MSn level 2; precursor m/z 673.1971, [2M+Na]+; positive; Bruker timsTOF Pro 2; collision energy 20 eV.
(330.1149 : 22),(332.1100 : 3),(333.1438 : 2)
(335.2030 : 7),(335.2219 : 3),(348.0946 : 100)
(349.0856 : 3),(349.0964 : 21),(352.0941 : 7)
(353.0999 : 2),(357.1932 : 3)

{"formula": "C15H14F3N3O2"}
